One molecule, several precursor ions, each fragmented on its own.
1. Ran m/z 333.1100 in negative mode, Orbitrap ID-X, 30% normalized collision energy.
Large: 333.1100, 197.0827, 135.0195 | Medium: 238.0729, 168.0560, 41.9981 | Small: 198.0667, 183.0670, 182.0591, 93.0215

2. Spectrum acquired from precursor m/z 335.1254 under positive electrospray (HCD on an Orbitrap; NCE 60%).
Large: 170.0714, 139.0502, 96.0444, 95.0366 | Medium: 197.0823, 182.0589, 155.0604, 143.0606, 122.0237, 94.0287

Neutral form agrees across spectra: 334.1173 from 333.1100 as [M-H]-; 334.1181 from 335.1254 as [M+H]+.
Question: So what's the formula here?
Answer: C17H14N6O2
Question: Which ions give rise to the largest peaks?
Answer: from the [M+H]+ precursor, 197.0823 C11H9N4+, 139.0502 C6H7N2O2+, 122.0237 C6H4NO2+, 96.0444 C5H6NO+, 95.0366 C5H5NO+
Question: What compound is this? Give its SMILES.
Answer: Cn1nc(-c2ccccc2)c2c(NC(=O)c3cncc(O)c3)[nH]nc21
